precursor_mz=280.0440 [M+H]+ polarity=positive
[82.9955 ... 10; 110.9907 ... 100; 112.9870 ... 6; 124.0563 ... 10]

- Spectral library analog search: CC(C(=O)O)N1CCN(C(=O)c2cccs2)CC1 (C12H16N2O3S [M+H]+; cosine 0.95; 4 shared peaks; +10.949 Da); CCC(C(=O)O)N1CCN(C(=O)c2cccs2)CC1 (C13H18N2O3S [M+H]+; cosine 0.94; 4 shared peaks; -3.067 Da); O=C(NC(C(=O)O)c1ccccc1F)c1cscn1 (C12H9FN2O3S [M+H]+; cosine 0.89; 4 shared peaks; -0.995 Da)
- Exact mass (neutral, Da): 279.0365
- Which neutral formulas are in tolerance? C11H4F3N5O (-0.3 ppm), C13H10FNO3S (+0.6 ppm), C12H13Cl2F2N (-9.3 ppm); 45 CHNOPSFCl formulas within 10 ppm
- Formula: C13H10FNO3S
- Which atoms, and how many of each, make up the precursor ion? C13H11FNO3S+
- Which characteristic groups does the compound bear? carboxylic acid; amide; benzene ring; thiophene; aryl fluoride
- Best-matching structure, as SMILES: Fc1ccccc1C(NC(=O)c1ccsc1)C(=O)O
- MS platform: Bruker timsTOF Pro 2
- Energy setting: 40 eV
- CCS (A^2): 156.0
